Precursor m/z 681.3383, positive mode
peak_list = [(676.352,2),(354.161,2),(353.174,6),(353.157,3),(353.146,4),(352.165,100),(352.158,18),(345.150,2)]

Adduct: [2M+Na]+
Neutral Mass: 329.1739
Formula: C18H23N3O3
Instrument: Bruker timsTOF Pro 2
Collision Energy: 20 eV
Ccs: 245.7
